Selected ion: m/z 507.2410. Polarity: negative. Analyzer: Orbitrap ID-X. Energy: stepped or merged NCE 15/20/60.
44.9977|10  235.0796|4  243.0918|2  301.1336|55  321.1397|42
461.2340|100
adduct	[M+HCOO]-
formula	C27H31FN4O2
precursor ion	C28H32FN4O4-
fragments	461.2340 C27H30FN4O2-, 301.1336 C20H17N2O-
smiles	O=C(NCCN1CCCC1)c1cc(-c2ccc(CN3CCOCC3)cc2)nc2ccc(F)cc12
